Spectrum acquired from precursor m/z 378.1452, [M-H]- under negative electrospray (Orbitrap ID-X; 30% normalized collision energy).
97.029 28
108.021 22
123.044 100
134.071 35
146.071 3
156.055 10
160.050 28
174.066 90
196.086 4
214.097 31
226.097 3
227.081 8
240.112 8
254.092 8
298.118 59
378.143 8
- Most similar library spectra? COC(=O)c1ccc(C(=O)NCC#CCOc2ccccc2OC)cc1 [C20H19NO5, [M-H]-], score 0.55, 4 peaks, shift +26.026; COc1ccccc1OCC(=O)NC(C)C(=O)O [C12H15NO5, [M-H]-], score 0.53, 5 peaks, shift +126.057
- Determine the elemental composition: C21H21N3O4
- DBE: 13
- Write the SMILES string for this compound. COc1ccccc1OCC(=O)Nc1c(C#N)c(C)c(C)n1Cc1ccco1
